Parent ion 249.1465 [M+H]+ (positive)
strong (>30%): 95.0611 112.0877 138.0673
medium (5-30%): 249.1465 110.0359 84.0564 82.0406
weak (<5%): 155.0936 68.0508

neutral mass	248.1386
formula	C11H16N6O
fragments	155.0936 C6H11N4O+, 138.0673 C6H8N3O+, 112.0877 C5H10N3+, 110.0359 C4H4N3O+, 95.0611 C5H7N2+, 84.0564 C3H6N3+, 82.0406 C3H4N3+
smiles	n1(CC)ccc(NC(=O)NCCc2cn[nH]c2)n1
instrument	Bruker timsTOF Pro 2
collision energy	stepped 20/40/60 eV
ccs	156.9
